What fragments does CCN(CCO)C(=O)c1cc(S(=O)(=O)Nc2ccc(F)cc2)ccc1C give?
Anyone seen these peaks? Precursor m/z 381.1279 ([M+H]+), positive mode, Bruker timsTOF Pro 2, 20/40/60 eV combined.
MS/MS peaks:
DOMINANT [> 30 %]: m/z 90.0466 [C7H6+] 118.0416 [C8H6O+] 292.0442 [C14H11FNO3S+] 381.1284 [C18H22FN2O4S+]
INTERMEDIATE [5–30 %]: m/z 72.0811 [C4H10N+] 89.0388 [C7H5+] 111.0482 189.1153 [C12H15NO+] 202.0668 336.0706 [C16H15FNO4S+]
CCS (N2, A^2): 185.5
